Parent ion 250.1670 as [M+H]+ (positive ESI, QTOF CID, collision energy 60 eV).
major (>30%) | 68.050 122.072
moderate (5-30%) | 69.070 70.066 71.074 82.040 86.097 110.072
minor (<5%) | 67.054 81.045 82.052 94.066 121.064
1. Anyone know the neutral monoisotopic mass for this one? 249.1590
2. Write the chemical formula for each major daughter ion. 122.072 C6H8N3+; 110.072 C5H8N3+; 68.050 C4H6N+
3. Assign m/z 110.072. C5H8N3+
4. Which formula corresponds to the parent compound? C12H19N5O
5. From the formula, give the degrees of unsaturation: 6
6. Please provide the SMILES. CC1(C)CC1NC(=O)NCc1nc(C2CC2)n[nH]1
